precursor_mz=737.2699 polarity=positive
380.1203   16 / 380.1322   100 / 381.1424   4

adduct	[2M+Na]+
formula	C15H18F3N5O2
rdbe	8
instrument	Bruker timsTOF Pro 2
collision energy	40 eV
ccs	256.9
